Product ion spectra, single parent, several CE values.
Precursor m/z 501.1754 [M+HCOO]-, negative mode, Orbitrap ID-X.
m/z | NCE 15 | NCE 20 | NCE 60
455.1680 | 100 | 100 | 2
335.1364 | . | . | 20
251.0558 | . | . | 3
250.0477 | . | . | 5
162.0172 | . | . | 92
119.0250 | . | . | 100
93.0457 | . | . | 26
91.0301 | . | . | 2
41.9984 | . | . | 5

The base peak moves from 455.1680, C24H22F3N4O2-, at the lowest energy to 119.0250, C6H3N2O-, at the highest.
What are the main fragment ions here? 455.1680 C24H22F3N4O2-, 162.0172 C6H3F3NO-, 119.0250 C6H3N2O-, 93.0457 C5H5N2-
Best-fit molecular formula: C24H23F3N4O2
Structure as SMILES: O=C(Nc1cccnc1)N1CCC(Cc2cccc(Oc3ccc(C(F)(F)F)cn3)c2)CC1
